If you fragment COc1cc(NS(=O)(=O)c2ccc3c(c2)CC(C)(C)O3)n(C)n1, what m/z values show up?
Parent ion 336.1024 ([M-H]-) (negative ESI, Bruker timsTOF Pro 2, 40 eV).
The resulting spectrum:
+++ >30%: [211.044, 250.054, 306.057, 321.080]
++ 5-30%: [110.036, 172.076, 186.092, 336.103]
+ <5%: [67.007, 146.072, 147.081, 162.067, 185.084, 195.047]
